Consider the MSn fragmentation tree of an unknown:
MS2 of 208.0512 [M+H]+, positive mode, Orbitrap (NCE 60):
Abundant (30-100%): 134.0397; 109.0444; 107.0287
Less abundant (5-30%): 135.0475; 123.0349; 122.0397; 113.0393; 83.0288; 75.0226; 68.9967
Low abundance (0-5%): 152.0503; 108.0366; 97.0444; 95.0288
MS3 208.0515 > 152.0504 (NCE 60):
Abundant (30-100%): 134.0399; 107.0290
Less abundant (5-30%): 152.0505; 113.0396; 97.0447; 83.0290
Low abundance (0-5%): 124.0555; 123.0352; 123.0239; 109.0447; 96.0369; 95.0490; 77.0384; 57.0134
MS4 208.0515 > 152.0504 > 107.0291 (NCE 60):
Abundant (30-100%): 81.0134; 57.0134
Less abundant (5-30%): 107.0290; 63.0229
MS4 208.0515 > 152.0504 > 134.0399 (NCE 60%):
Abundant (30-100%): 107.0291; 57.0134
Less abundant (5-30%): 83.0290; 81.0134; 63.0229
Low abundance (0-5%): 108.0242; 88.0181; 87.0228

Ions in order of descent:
C9H7FN3O2+ -(CN2O)-> C8H7FNO+ -(CH3NO)-> C7H4F+
C9H7FN3O2+ -(CN2O)-> C8H7FNO+ -(H2O)-> C8H5FN+
FORMULA	C9H6FN3O2
SMILES	O=C(O)c1cn(-c2ccc(F)cc2)nn1
